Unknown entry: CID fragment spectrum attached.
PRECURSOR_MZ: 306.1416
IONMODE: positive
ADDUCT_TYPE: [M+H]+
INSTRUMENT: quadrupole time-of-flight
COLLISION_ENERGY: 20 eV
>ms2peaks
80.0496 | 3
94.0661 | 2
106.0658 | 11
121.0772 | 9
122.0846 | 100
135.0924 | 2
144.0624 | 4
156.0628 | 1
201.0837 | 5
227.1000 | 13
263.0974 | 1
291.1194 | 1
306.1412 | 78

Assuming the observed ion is [M+H]+, M is 306.1416 - 1.0073 = 305.1343 Da.
formula_candidates=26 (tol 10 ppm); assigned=C16H17F2N3O; error=+1.2 ppm; rdbe=9
Assigned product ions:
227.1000 C11H13F2N2O+, loss of C5H5N
201.0837 C9H11F2N2O+, loss of C7H7N
144.0624 C7H8F2N+, loss of C9H10N2O
80.0496 C5H6N+, loss of C11H12F2N2O
Rough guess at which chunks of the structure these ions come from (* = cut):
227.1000 *C(C)NCC(=O)NCc1cc(F)cc(F)c1
201.0837 *NCC(=O)NCc1cc(F)cc(F)c1
144.0624 *NCc1cc(F)cc(F)c1
80.0496 *c1ccncc1
Compound: CC(NCC(=O)NCc1cc(F)cc(F)c1)c1ccncc1; Formula: C16H17F2N3O
Caveat: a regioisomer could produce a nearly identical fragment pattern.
